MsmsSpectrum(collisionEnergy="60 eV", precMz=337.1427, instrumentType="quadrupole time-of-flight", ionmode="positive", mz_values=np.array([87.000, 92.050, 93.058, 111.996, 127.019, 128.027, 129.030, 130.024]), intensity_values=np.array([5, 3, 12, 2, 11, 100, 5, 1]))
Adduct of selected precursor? [M+H]+
Neutral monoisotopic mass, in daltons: 336.1353
So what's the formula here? C16H21ClN4O2
Which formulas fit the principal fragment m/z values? 128.027 C6H7ClN+, 93.058 C6H7N+, 92.050 C6H6N+
Structure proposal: CN(Cc1cc(Cl)cn1C)C(=O)C1CCCOC1c1ncc[nH]1
